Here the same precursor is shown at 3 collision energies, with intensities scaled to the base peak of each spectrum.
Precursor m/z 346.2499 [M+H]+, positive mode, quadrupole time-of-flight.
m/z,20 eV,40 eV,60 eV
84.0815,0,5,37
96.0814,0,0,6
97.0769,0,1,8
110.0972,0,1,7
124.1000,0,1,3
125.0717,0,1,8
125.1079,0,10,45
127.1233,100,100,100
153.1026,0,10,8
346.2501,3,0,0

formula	C20H31N3O2
smiles	CC(C)(CO)C(CNC(=O)N1CCN2CCCC2C1)c1ccccc1
